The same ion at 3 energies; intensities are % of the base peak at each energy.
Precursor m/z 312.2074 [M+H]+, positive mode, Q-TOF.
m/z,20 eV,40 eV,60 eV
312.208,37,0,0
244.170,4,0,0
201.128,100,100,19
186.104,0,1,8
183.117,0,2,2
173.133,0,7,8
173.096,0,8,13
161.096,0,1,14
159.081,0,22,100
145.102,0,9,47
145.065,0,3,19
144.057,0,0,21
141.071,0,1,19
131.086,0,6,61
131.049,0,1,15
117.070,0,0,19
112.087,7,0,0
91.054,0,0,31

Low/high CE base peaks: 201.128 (C14H17O+) / 159.081 (C11H11O+).
Q: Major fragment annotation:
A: 201.128 C14H17O+, 173.096 C12H13O+, 161.096 C11H13O+, 159.081 C11H11O+, 145.102 C11H13+, 145.065 C10H9O+, 141.071 C11H9+, 131.086 C10H11+
Q: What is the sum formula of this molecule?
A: C19H25N3O
Q: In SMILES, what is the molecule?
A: c1cn(CCNC2CCCOc3cc4c(cc32)CCCC4)cn1
